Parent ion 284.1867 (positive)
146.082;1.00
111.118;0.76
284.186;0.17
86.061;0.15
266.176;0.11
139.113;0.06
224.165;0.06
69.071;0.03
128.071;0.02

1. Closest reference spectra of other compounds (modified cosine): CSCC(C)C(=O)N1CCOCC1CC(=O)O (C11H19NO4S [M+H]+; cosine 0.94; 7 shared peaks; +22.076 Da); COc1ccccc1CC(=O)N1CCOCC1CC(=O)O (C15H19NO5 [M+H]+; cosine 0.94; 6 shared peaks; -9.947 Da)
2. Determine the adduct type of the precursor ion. [M+H]+
3. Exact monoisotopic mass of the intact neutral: 283.1784
4. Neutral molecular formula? C15H25NO4
5. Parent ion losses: H2O (water) to 266.176; C2H4O2 (acetic acid) to 224.165
6. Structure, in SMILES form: CCC1CCC(C(=O)N2CCOCC2CC(=O)O)CC1
7. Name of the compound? 2-{4-[(1s,4r)-4-ethylcyclohexanecarbonyl]morpholin-3-yl}acetic acid
8. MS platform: Bruker timsTOF Pro 2
9. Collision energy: 20 eV
10. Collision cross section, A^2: 167.7
